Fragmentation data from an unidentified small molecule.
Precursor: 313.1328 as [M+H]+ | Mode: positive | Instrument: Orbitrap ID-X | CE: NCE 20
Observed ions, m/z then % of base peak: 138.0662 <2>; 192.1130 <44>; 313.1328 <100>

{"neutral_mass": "312.1256", "precursor_ion": "C13H21N4O3S+", "formula": "C13H20N4O3S", "smiles": "Cn1ccnc(N2CCCC(NS(=O)(=O)C3CC3)C2)c1=O"}
